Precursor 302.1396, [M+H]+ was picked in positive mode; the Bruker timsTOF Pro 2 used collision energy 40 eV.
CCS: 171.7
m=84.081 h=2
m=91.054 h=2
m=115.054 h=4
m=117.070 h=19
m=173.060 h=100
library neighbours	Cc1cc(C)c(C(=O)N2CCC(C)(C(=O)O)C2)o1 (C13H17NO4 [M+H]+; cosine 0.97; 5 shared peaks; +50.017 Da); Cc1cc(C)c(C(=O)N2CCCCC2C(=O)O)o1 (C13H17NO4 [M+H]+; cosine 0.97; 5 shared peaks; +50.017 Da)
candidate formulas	C11H25Cl2N3O2 (-0.2 ppm), C17H19NO4 (+3.0 ppm), C8H24N5O3PS (-4.7 ppm); 30 CHNOPSFCl formulas within 10 ppm
formula	C17H19NO4
name	1-(5,6-dimethyl-1-benzofuran-2-carbonyl)piperidine-3-carboxylic acid
smiles	c1c(C(=O)N2CCCC(C(=O)O)C2)oc2cc(C)c(C)cc12
